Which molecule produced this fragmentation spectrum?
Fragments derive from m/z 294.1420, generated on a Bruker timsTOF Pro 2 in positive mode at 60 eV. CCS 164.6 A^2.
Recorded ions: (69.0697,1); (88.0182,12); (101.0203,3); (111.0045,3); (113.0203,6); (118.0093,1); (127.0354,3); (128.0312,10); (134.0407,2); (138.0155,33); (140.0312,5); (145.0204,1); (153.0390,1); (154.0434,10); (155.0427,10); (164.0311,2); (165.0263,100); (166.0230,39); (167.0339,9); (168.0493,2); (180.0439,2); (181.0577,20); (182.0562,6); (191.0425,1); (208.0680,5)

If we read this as [M+H]+, the neutral should be 294.1420 - 1.0073 = 293.1347 Da.
Accurate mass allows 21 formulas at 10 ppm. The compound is C15H17F2N3O (+2.6 ppm, 8 rings plus double bonds).
Peak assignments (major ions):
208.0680 C10H8F2N3+, loss of C5H10O
165.0263 C8H3F2N2+, loss of C7H15NO
Spectrum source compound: OCCN(c1cnc2cc(F)c(F)cc2n1)C1CCCC1, C15H17F2N3O.
